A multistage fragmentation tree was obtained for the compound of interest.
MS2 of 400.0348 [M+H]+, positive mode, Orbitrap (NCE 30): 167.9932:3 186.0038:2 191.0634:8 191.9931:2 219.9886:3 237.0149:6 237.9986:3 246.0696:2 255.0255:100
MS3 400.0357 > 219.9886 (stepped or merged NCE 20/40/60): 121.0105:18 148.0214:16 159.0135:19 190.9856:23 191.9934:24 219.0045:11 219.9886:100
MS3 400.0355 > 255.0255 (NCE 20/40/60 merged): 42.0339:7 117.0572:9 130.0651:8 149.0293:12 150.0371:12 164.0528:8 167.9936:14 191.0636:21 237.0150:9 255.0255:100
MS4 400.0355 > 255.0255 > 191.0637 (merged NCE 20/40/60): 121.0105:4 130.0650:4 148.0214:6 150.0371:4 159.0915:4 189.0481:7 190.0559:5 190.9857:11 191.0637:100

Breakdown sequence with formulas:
C16H16ClFN3O2S2+ -(C6H5ClFN)-> C10H11N2O2S2+ -(O2S)-> C10H11N2S+
Q: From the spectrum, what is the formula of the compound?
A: C16H15ClFN3O2S2
Q: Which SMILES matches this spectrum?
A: Cc1cc(-c2c(C)sc(C)c2S(=O)(=O)Nc2ccc(F)c(Cl)c2)n[nH]1
